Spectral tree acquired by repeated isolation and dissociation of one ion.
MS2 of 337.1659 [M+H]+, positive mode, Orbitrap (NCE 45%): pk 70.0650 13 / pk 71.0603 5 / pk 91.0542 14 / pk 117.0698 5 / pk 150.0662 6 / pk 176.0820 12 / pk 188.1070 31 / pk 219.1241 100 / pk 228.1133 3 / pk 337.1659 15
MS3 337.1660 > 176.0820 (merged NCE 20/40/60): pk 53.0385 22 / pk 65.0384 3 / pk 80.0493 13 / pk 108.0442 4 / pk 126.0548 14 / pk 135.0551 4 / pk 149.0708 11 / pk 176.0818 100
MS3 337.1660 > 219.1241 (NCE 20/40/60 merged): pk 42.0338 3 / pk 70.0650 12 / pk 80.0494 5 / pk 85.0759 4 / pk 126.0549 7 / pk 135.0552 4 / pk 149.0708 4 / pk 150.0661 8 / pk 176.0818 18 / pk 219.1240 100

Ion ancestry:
C19H21N4O2+ -(C10H11NO)-> C9H10N3O+
C19H21N4O2+ -(C8H6O)-> C11H15N4O+
What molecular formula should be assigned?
C19H20N4O2
What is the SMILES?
Cc1ccc2oc(N3CCN(C(=O)Cc4ccccc4)CC3)nc2n1
